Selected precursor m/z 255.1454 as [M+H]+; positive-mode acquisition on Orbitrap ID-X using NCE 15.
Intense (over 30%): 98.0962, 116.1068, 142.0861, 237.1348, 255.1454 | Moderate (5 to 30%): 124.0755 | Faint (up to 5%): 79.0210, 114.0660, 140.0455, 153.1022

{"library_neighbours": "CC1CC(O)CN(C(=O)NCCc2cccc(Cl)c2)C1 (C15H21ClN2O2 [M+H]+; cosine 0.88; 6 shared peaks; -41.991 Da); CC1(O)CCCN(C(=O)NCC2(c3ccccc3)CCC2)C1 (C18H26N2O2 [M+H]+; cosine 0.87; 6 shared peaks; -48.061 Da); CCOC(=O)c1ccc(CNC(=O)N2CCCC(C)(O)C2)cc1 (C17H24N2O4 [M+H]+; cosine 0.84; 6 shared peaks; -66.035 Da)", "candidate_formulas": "C11H18N4O3 (+0.9 ppm), C9H20F2N4S (+1.8 ppm), C8H19FN4O4 (-3.6 ppm); 4 CHNOPSFCl formulas within 5 ppm", "formula": "C11H18N4O3", "rdbe": "5", "groups": "alcohol; urea; piperidine", "smiles": "Cc1nc(CNC(=O)N2CCCC(C)(O)C2)no1"}
